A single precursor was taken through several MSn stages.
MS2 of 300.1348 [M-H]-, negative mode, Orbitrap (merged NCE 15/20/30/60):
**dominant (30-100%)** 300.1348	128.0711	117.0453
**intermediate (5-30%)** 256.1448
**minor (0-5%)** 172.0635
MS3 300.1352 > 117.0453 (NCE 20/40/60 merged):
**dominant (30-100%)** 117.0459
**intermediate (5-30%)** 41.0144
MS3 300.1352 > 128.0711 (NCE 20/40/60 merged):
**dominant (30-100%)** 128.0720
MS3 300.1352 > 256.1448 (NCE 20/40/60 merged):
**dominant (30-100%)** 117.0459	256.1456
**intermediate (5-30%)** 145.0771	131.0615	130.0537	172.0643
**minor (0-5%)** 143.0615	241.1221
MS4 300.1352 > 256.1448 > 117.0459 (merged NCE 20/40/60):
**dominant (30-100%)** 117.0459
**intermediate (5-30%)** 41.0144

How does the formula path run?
C16H18N3O3- -(C9H13NO3)-> C7H5N2-
C16H18N3O3- -(C10H8N2O)-> C6H10NO2-
C16H18N3O3- -(CO2)-> C15H18N3O- -(C8H13NO)-> C7H5N2-
{"formula": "C16H19N3O3", "smiles": "CC(C(=O)N1CCC(C(=O)O)CC1)n1cnc2ccccc21"}
